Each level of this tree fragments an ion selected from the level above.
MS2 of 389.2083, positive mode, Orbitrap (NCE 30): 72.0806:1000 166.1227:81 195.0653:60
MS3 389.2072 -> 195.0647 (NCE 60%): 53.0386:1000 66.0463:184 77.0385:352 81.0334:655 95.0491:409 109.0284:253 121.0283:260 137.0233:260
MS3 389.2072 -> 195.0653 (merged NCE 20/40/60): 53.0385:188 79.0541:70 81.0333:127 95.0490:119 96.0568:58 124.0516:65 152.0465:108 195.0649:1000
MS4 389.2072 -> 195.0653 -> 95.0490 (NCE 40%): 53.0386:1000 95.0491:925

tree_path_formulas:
C21H29N2O5+ -(C11H18N2O)-> C10H11O4+ -(C4H4O3)-> C6H7O+
{"adduct": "[M+H]+", "formula": "C21H28N2O5", "smiles": "COc1cc(C(=O)NCc2ccc(OCCN(C)C)cc2)cc(OC)c1OC", "name": "trimethobenzamide"}
